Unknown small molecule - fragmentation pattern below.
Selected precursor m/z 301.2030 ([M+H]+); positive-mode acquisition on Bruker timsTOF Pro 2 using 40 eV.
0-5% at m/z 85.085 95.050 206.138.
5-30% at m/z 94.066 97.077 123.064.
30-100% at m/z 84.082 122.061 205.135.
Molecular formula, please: C17H24N4O
Canonical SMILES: CCn1ccnc1C1CCCCN1Cc1nc(C)ccc1O
